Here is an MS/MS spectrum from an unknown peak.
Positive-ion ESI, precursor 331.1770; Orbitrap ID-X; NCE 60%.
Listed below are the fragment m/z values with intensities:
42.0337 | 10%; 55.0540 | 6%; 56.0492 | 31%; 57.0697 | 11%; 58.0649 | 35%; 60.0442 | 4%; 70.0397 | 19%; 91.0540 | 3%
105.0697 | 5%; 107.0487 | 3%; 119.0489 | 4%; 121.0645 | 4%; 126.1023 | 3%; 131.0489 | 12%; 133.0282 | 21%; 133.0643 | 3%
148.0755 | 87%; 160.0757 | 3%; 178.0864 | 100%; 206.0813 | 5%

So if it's [M+H]+, the molecule itself is 331.1770 - 1.0073 = 330.1697 Da.
Even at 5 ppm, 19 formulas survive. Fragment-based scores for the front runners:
C17H22N4O3 +1.6 ppm, 100%
C12H23ClN8O +4.2 ppm, 96%
C11H23N8O2P +4.7 ppm, 99%
Since C17H22N4O3 explains more fragment intensity than any rival, it was chosen (+1.6 ppm, RDBE 9).
Observed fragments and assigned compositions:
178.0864 C10H12NO2+, loss of C7H11N3O
148.0755 C9H10NO+, loss of C8H13N3O2
133.0282 C8H5O2+, loss of C9H18N4O
131.0489 C9H7O+, loss of C8H16N4O2
70.0397 C2H4N3+, loss of C15H19NO3
58.0649 C3H8N+, loss of C14H15N3O3
56.0492 C3H6N+, loss of C14H17N3O3
Match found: C17H22N4O3 / n1cnc(CN2CCOc3ccccc3C2C(=O)O)n1CC(C)C
